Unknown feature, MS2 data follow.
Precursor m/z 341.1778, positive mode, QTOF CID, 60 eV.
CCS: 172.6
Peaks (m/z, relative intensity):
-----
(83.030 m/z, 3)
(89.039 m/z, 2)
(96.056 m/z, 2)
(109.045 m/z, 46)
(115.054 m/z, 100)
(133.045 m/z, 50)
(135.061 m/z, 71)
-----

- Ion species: [M+H]+
- Calc. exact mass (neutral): 340.1699
- Give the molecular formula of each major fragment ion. 135.061 C9H8F+, 133.045 C9H6F+, 115.054 C9H7+
- Which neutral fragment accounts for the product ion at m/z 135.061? C10H14N4O
- Diagnostic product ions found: 109.045 = fluorobenzyl
- Top-ranked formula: C19H21FN4O
- Rings/DBs: 11
- Functional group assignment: amide, aniline nitrogen, benzene ring, piperidine, aryl fluoride
- Output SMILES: O=C(N1CCC(Nc2cccnn2)CC1)C1(c2ccc(F)cc2)CC1
